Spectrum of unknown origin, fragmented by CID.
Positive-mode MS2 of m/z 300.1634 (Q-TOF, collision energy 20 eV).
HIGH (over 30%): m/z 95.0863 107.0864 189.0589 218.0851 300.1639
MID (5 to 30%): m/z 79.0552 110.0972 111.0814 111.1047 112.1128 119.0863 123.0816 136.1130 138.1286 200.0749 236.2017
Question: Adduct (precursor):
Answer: [M+H]+
Question: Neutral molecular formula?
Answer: C15H25NO3S
Question: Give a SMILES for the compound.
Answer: CC1=C(C)CN(S(=O)(=O)CC2CCC3(CCC3)O2)CC1
Question: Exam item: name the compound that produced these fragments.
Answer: 4,5-dimethyl-1-({5-oxaspiro[3.4]octan-6-yl}methanesulfonyl)-1,2,3,6-tetrahydropyridine
